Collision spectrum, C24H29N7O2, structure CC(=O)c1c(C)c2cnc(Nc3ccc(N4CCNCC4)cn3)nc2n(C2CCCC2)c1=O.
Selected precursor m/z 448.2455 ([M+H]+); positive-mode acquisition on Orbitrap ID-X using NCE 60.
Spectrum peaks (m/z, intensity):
mz:56.049 ab:36 (C3H6N+);
mz:80.049 ab:22 (C5H6N+);
mz:83.060 ab:100 (C4H7N2+);
mz:162.103 ab:61 (C9H12N3+);
mz:201.077 ab:46 (C10H9N4O+);
mz:280.119 ab:28 (C15H14N5O+);
mz:282.098 ab:21;
mz:298.130 ab:30;
mz:305.115 ab:22 (C16H13N6O+);
mz:307.130 ab:34 (C16H15N6O+);
mz:319.130 ab:58 (C17H15N6O+);
mz:323.125 ab:32 (C16H15N6O2+);
mz:325.141 ab:23;
mz:337.141 ab:34 (C17H17N6O2+);
mz:362.172 ab:35 (C19H20N7O+);
mz:380.183 ab:60 (C19H22N7O2+)
